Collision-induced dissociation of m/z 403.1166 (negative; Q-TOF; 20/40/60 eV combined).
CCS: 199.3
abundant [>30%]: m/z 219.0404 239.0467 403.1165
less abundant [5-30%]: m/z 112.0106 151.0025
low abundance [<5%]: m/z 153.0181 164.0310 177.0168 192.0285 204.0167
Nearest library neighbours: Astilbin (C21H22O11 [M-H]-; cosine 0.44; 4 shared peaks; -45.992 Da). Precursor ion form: [M-H]-. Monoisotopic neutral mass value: 404.1231. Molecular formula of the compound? C18H18F2N6OS. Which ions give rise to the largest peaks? 239.0467 C11H9F2N2S-, 192.0285 C10H7FNS-, 112.0106 C4H4N2S-. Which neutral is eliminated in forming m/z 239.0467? C7H8N4O. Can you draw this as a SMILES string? Cc1nc(NC(=O)NCc2nnc3n2CCC3)sc1Cc1ccc(F)cc1F.
